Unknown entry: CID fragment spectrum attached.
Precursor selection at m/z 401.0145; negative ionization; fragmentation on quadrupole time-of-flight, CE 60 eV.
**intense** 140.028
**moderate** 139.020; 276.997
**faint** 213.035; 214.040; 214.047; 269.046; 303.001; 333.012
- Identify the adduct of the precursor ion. [M-H]-
- what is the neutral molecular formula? C16H16Cl2N2O4S
- Suggested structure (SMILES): Cc1ccc(NS(=O)(=O)c2cc(C(=O)NCCO)ccc2Cl)cc1Cl
